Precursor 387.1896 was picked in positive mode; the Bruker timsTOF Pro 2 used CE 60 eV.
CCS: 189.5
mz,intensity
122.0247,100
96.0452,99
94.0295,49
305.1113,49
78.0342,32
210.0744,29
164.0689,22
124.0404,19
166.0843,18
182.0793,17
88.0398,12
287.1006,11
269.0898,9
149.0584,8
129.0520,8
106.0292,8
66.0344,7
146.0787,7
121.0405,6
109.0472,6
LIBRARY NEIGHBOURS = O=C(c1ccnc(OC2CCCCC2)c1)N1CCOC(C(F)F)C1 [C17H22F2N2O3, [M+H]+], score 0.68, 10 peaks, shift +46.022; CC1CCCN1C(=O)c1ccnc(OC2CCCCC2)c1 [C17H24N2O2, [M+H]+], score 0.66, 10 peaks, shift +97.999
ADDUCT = [M+H]+
NEUTRAL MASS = 386.1817
CANDIDATE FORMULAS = C19H25F3N2O3 (+1.5 ppm), C16H27ClN6O3 (-2.6 ppm), C21H26N2O5 (-4.8 ppm), C12H22F4N8O2 (+5.5 ppm); 86 CHNOPSFCl formulas within 10 ppm
FORMULA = C19H25F3N2O3
FRAGMENTS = 305.1113 C13H16F3N2O3+; 210.0744 C8H11F3NO2+; 78.0342 C5H4N+
SMILES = O=C(c1ccnc(OC2CCCCC2)c1)N1CCCC(O)(C(F)(F)F)CC1
NAME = 1-[2-(cyclohexyloxy)pyridine-4-carbonyl]-4-(trifluoromethyl)azepan-4-ol
